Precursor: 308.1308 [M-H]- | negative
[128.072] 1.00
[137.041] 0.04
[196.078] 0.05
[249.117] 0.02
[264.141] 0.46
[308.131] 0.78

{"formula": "C16H20FNO4", "rdbe": "7", "groups": "carboxylic acid; amide; methoxy; benzene ring; piperidine; aryl fluoride", "smiles": "O=C(CCc1ccc(OC)c(F)c1)N1CCCC(C(=O)O)C1", "name": "1-[3-(3-fluoro-4-methoxyphenyl)propanoyl]piperidine-3-carboxylic acid", "instrument": "Bruker timsTOF Pro 2", "collision_energy": "20 eV", "ccs": "172.8"}
